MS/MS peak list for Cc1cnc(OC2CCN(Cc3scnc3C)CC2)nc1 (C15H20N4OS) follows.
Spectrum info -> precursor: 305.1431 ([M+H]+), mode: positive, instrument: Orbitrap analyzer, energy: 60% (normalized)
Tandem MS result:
strong (>30%): 112.0211 [C5H6NS+]
medium (5-30%): 111.0548 [C5H7N2O+] 85.0102
weak (<5%): 176.0274 84.0803 [C5H10N+] 82.0647 [C5H8N+] 70.0647 [C4H8N+] 44.9792
